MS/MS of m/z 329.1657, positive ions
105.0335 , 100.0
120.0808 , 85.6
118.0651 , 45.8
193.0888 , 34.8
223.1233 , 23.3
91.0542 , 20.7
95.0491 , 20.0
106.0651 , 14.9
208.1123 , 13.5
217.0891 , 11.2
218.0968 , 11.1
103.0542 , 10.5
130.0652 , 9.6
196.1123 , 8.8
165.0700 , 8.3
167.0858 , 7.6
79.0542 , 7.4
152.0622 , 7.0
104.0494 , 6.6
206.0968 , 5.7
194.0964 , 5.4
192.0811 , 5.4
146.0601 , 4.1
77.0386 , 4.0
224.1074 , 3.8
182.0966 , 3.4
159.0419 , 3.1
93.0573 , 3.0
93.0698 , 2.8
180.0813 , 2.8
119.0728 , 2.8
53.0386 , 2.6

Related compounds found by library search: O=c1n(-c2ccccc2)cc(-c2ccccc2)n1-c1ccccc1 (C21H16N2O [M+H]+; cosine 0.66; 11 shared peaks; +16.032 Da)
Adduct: [M+H]+
Which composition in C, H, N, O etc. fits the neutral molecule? C22H20N2O
Identify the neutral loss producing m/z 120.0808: C14H11NO
Key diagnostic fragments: 105.0335 = benzoyl
Total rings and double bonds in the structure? 14
Elucidated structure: O=C(c1ccccc1)C1N(c2ccccc2)CCN1c1ccccc1
MS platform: Orbitrap ID-X
Which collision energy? NCE 60%
